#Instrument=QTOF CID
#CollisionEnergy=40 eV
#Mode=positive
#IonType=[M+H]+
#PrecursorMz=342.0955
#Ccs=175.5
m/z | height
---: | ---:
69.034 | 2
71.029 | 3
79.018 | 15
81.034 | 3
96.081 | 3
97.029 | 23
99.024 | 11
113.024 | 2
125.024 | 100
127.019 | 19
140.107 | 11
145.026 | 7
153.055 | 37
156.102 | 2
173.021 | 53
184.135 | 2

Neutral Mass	341.0875
Precursor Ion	C16H15F3NO4+
Fragments	173.021 C8H4F3O+; 153.055 C8H9O3+; 125.024 C6H5O3+; 97.029 C5H5O2+; 79.018 C5H3O+
Formula	C16H14F3NO4
Rdbe	9
Groups	ester; amide; benzene ring; furan; trifluoromethyl
Smiles	CCOC(=O)c1ccc(CNC(=O)c2ccccc2C(F)(F)F)o1
Name	ethyl 5-({[2-(trifluoromethyl)phenyl]formamido}methyl)furan-2-carboxylate
